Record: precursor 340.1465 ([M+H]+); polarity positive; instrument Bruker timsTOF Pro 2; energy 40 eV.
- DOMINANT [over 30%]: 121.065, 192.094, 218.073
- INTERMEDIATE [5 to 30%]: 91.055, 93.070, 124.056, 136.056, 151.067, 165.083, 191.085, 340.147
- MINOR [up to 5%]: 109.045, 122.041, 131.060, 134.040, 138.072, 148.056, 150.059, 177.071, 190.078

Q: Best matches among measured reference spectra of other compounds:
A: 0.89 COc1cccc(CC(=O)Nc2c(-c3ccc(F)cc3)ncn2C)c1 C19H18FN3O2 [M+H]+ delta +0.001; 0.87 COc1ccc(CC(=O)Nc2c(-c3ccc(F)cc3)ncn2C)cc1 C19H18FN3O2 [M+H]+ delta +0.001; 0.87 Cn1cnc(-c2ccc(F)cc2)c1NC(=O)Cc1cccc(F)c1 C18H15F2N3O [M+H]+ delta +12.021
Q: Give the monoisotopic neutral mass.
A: 339.1383
Q: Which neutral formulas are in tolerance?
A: C19H18FN3O2 (+2.7 ppm), C16H22ClF4N (+4.5 ppm), C8H20F3N5O6 (+7.8 ppm); 51 CHNOPSFCl formulas within 10 ppm
Q: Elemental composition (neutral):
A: C19H18FN3O2
Q: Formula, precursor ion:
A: C19H19FN3O2+
Q: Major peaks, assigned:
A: 218.073 C11H9FN3O+, 192.094 C10H11FN3+, 121.065 C8H9O+, 93.070 C7H9+, 91.055 C7H7+
Q: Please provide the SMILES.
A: COc1ccccc1CC(=O)Nc1c(-c2ccc(F)cc2)ncn1C
